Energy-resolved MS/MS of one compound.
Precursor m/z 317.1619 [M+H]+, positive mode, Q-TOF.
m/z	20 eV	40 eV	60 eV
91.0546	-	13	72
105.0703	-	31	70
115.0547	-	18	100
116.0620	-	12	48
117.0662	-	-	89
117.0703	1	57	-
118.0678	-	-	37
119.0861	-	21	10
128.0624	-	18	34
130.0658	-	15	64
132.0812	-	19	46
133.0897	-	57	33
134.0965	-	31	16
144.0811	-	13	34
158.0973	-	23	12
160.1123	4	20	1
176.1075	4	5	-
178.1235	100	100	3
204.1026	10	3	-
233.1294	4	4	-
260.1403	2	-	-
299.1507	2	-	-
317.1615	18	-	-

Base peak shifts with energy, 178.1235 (C11H16NO+) first, then 115.0547 (C9H7+) at the top of the ramp.
fragments: 204.1026 C12H14NO2+; 178.1235 C11H16NO+; 160.1123 C11H14N+; 158.0973 C11H12N+; 144.0811 C10H10N+; 134.0965 C9H12N+; 133.0897 C9H11N+; 132.0812 C9H10N+
formula: C16H20N4O3
name: N-[(4-methyl-1,2,5-oxadiazol-3-yl)methyl]-2-(2-methylphenyl)morpholine-4-carboxamide
smiles: Cc1ccccc1C1CN(C(=O)NCc2nonc2C)CCO1
